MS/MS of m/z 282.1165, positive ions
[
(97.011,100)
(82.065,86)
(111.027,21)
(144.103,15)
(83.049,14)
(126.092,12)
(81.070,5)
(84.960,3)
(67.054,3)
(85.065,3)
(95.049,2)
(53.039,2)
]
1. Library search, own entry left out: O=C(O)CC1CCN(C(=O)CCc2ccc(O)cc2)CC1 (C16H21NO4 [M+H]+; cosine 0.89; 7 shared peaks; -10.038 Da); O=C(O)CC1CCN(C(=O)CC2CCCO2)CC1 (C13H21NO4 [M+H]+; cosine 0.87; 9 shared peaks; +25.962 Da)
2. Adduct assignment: [M+H]+
3. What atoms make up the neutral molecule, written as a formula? C14H19NO3S
4. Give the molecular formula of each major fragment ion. 111.027 C6H7S+; 97.011 C5H5S+; 82.065 C5H8N+
5. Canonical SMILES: O=C(O)CC1CCN(C(=O)CCc2ccsc2)CC1
6. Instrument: Orbitrap ID-X
7. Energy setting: 60% (normalized)
